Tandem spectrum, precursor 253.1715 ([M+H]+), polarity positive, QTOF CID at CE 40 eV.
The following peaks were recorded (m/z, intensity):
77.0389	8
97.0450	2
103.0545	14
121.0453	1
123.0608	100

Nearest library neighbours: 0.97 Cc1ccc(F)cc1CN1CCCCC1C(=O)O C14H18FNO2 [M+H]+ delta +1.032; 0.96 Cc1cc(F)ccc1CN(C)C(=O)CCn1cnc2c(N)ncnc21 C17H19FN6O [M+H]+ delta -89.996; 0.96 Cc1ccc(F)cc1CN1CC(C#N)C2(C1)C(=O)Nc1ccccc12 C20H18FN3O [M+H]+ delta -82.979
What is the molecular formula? C14H21FN2O
Deduce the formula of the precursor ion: C14H22FN2O+
Fragmentation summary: 123.0608 C8H8F+, 103.0545 C8H7+, 77.0389 C6H5+
Which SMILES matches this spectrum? Cc1ccc(F)cc1CNC(C(N)=O)C(C)(C)C
